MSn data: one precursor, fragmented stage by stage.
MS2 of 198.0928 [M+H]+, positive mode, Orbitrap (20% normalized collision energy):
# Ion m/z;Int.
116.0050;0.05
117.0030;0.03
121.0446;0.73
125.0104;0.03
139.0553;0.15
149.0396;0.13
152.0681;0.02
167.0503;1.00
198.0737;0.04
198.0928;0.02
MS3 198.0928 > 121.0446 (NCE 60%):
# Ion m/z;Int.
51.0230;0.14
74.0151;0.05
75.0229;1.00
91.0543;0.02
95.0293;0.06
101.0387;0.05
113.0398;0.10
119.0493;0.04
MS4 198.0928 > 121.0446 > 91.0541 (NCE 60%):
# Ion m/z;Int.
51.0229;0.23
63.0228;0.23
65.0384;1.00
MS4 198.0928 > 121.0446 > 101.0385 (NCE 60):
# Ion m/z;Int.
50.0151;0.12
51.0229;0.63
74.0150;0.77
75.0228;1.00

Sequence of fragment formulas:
C10H13FNO2+ -(C2H7NO2)-> C8H6F+ -(FH)-> C8H5+
{"formula": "C10H12FNO2", "smiles": "CNC(C)(C(=O)O)c1ccc(F)cc1", "name": "2-(4-fluorophenyl)-2-(methylamino)propanoic acid"}
